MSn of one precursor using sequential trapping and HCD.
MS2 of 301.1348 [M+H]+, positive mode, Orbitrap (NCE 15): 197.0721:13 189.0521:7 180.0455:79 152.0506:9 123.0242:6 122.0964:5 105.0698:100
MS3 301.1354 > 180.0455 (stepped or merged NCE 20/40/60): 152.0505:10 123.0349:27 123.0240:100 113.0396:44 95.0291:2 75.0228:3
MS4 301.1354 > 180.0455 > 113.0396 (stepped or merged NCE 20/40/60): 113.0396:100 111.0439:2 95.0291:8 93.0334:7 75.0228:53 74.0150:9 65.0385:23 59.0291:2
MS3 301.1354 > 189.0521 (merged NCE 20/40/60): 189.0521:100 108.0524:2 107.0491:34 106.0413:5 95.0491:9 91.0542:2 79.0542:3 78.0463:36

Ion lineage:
C17H18FN2O2+ -(C8H11N)-> C9H7FNO2+
1. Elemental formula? C17H17FN2O2
2. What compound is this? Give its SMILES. CC(NC(=O)CNC(=O)c1cccc(F)c1)c1ccccc1
